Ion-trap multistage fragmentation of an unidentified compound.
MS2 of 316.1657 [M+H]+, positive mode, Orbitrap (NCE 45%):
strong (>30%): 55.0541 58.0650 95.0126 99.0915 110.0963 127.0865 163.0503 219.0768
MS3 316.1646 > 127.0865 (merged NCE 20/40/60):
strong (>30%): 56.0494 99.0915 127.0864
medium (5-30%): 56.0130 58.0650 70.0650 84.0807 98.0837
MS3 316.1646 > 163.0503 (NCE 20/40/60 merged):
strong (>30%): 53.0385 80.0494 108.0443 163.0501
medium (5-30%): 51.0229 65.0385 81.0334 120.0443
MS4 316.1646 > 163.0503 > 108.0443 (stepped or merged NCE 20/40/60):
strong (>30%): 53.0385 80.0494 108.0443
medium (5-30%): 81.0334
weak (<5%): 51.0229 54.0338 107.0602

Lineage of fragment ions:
C17H22N3O3+ -(C11H11NO2)-> C6H11N2O+
C17H22N3O3+ -(C9H15NO)-> C8H7N2O2+ -(C2HNO)-> C6H6NO+
{"formula": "C17H21N3O3", "smiles": "O=C(c1cc(-c2ccco2)on1)N1CCCN(C2CCC2)CC1"}
